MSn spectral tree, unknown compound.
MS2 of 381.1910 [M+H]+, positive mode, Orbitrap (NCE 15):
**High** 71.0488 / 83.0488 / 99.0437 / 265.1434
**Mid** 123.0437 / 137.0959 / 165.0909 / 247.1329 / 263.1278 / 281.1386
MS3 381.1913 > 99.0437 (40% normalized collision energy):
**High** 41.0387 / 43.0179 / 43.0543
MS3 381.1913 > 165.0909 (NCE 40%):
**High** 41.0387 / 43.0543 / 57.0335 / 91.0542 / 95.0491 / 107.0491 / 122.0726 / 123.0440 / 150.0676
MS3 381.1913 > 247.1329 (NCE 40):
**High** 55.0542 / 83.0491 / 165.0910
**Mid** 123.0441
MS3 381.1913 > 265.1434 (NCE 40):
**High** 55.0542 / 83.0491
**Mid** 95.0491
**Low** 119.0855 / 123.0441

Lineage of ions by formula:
C20H29O7+ -(C15H22O5)-> C5H7O2+
C20H29O7+ -(C10H16O5)-> C10H13O2+
C20H29O7+ -(C5H10O4)-> C15H19O3+
C20H29O7+ -(C5H8O3)-> C15H21O4+
1. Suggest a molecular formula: C20H28O7
2. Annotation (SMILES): CC=C(C)C(=O)OC1C=C(CO)C(=O)C(OC(=O)C(C)=CCO)C1C(C)C
3. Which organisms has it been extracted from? Sphaeranthus confertifolius
